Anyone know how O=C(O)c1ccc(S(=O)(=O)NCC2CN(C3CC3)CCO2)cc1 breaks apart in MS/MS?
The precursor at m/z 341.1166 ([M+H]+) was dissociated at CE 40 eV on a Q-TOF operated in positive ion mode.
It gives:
84.0813 18 C5H10N+
96.0809 20 C6H10N+
98.0971 16 C6H12N+
110.0972 28 C7H12N+
114.0922 42 C6H12NO+
121.0291 100 C7H5O2+
126.0921 65 C7H12NO+
128.1078 36 C7H14NO+
140.1079 60 C8H14NO+
149.0355 39
184.9911 74 C7H5O4S+
341.1173 23 C15H21N2O5S+
Collision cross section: 184.5
